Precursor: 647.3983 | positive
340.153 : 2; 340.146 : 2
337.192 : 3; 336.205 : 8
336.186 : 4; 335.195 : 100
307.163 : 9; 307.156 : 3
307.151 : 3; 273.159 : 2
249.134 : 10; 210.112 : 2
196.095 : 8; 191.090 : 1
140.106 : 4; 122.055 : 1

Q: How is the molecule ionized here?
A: [2M+Na]+
Q: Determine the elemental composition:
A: C16H28N2O4
Q: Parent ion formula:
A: C32H56N4NaO8+
Q: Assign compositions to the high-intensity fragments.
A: 335.195 C16H28N2NaO4+, 307.163 C14H24N2NaO4+, 196.095 C8H15NNaO3+
Q: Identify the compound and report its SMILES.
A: O=C(N1CCCC(OCCO)C1)C1(N2CCOCC2)CCC1
Q: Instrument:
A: Bruker timsTOF Pro 2
Q: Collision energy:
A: 60 eV
Q: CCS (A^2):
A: 241.5
